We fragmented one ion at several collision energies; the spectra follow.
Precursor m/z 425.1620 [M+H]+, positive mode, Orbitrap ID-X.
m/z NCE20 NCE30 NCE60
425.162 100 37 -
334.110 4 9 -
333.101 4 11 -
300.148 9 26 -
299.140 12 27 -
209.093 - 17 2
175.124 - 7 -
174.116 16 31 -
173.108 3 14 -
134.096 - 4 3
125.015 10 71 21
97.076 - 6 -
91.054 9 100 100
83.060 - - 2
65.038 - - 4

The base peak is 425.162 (C24H26ClN2O3+) when the collision energy is low and 91.054 (C7H7+) when it is high.
{"formula": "C24H25ClN2O3", "smiles": "O=c1cc(CN2CCN(Cc3ccccc3)CC2)occ1OCc1cccc(Cl)c1"}
